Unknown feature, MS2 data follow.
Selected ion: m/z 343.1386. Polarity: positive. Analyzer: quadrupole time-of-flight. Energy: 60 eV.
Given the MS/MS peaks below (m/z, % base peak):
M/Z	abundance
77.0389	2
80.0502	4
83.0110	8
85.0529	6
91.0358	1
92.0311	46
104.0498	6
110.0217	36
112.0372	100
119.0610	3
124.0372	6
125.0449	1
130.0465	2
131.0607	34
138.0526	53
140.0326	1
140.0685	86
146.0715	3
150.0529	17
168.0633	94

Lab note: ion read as [M+H]+, so M = 343.1386 - 1.0073 = 342.1313 Da.
Elemental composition C15H17F3N4O2 (+2.8 ppm, RDBE 8), picked from 67 formulas within 10 ppm.
Consistent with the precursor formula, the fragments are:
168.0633 C6H9F3NO+, loss of C9H9N3O
140.0685 C5H9F3N+, loss of C10H9N3O2
138.0526 C5H7F3N+, loss of C10H11N3O2
131.0607 C8H7N2+, loss of C7H11F3N2O2
112.0372 C3H5F3N+, loss of C12H13N3O2
110.0217 C3H3F3N+, loss of C12H15N3O2
92.0311 C3H4F2N+, loss of C12H14FN3O2
Fragment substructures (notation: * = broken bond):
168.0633 *C1COCCN1CC(F)(F)F
131.0607 *Cc1nc2ccccc2[nH]1
112.0372 *CN(*)CC(F)(F)F
110.0217 *CN(*)CC(F)(F)F
Verdict: O=C(NCc1nc2ccccc2[nH]1)C1COCCN1CC(F)(F)F (formula C15H17F3N4O2).
